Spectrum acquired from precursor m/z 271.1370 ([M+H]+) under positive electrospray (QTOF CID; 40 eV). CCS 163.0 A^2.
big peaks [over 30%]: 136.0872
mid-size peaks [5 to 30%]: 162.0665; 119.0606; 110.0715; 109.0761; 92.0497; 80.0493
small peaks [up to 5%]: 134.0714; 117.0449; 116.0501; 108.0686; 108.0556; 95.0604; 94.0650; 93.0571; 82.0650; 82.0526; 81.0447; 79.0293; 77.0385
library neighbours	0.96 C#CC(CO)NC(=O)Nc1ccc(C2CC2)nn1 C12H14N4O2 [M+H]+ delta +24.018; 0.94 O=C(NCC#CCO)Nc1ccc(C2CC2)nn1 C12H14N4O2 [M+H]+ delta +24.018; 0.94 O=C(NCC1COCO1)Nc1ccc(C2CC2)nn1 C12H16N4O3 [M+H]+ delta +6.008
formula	C12H16F2N4O
fragments	162.0665 C8H8N3O+; 136.0872 C7H10N3+; 119.0606 C7H7N2+; 81.0447 C4H5N2+; 79.0293 C4H3N2+
smiles	CC(NC(=O)Nc1ccc(C2CC2)nn1)C(C)(F)F
